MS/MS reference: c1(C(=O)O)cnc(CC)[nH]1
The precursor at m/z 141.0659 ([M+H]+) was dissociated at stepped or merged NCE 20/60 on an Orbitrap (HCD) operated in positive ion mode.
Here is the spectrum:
141.066; 100 "C6H9N2O2+"
68.049; 12
95.060; 10 "C5H7N2+"
80.049; 9 "C5H6N+"
86.003; 8
52.018; 6 "C3H2N+"
41.038; 3
